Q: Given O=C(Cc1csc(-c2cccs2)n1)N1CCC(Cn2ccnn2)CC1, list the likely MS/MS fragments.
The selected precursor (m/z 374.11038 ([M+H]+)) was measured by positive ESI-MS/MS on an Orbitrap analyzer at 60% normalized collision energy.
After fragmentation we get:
strong (>30%): 70.99468 98.09608 [C6H12N+] 179.99364 [C8H6NS2+]
medium (5-30%): 44.04928 [C2H6N+] 44.97917 56.04924 [C3H6N+] 69.06954 [C5H9+] 81.06955 [C6H9+] 96.08049 [C6H10N+] 110.00561 [C5H4NS+] 152.98249 181.00137 [C8H7NS2+] 207.98889 [C9H6NOS2+]
weak (<5%): 42.03368 [C2H4N+] 79.05382 [C6H7+] 206.98063
